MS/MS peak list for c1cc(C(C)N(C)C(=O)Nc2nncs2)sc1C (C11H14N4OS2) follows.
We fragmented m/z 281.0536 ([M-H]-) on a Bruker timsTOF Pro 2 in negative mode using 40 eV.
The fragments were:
m=124.054 h=8, m=154.070 h=100 <C8H12NS->, m=222.071 h=54
Collision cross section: 249.1
